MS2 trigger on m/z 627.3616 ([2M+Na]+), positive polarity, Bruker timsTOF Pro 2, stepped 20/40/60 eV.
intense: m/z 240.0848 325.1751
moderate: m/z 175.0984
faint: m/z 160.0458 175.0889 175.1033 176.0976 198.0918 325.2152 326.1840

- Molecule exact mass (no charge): 302.1855
- Write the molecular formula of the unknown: C15H22N6O
- Fragmentation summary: 325.1751 C15H22N6NaO+, 240.0848 C10H11N5NaO+, 175.0984 C9H11N4+
- Propose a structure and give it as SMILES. Cn1ccnc1C(NC(=O)N1CCCCC1)c1nccn1C
